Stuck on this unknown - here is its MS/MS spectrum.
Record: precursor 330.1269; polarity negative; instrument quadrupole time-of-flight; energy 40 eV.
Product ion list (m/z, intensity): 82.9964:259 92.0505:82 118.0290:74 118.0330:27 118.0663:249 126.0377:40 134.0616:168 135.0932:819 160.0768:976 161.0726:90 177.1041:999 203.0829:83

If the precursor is [M-H]-, then M = 330.1269 + 1.0073 = 331.1342 Da.
Of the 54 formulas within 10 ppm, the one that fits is C17H21N3O2S (-3.8 ppm, RDBE 9).
Main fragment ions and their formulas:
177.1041 C10H13N2O-, loss of C7H7NOS
161.0726 C9H9N2O-, loss of C8H11NOS
160.0768 C10H10NO-, loss of C7H10N2OS
135.0932 C8H11N2-, loss of C9H9NO2S
134.0616 C8H8NO-, loss of C9H12N2OS
118.0663 C8H8N-, loss of C9H12N2O2S
82.9964 C4H3S-, loss of C13H17N3O2
Rough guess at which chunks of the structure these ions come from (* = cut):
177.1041 *NC(C)c1cccc(NC(C)=O)c1
160.0768 *C(C)c1cccc(NC(C)=O)c1
135.0932 *Nc1cccc(C(C)N*)c1
134.0616 *c1cccc(NC(C)=O)c1
Name: N-{3-[1-({[1-(thiophen-2-yl)ethyl]carbamoyl}amino)ethyl]phenyl}acetamide; Formula: C17H21N3O2S; SMILES: c1csc(C(C)NC(=O)NC(C)c2cccc(NC(C)=O)c2)c1
